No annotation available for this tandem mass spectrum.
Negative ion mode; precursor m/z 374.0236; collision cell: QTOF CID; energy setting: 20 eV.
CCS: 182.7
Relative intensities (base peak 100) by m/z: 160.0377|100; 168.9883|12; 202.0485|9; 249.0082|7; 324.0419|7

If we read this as [M-H]-, the neutral should be 374.0236 + 1.0073 = 375.0309 Da.
Formula: C16H13ClF3NO2S, +0.3 ppm, RDBE 9 (one of 167 candidates at 10 ppm).
Fragment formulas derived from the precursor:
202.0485 C9H7F3NO-, loss of C7H5ClOS
168.9883 C8H6ClS-, loss of C8H6F3NO2
160.0377 C7H5F3N-, loss of C9H7ClO2S
Which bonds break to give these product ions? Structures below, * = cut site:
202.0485 *CC(=O)Nc1ccc(C(F)(F)F)cc1
160.0377 *Nc1ccc(C(F)(F)F)cc1
Our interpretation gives 2-[(4-chlorophenyl)methanesulfinyl]-N-[4-(trifluoromethyl)phenyl]acetamide (C16H13ClF3NO2S): O=C(CS(=O)Cc1ccc(Cl)cc1)Nc1ccc(C(F)(F)F)cc1
Some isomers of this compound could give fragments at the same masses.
